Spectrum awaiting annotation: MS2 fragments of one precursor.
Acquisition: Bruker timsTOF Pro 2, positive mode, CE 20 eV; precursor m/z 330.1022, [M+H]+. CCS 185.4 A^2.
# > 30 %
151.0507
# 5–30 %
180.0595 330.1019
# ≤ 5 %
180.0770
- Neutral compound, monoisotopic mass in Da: 329.0946
- Molecular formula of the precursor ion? C15H16N5O2S+
- Annotate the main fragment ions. 180.0595 C8H10N3S+, 151.0507 C7H7N2O2+
- Composition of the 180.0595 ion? C8H10N3S+
- To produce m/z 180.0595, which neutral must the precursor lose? C7H6N2O2
- Assigned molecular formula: C15H15N5O2S
- Equivalents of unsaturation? 11
- Substructure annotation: methoxy, secondary amine, nitrile, urea, pyridine, thiophene
- Canonical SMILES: COc1ccc(NC(=O)Nc2sc3c(c2C#N)CCNC3)cn1
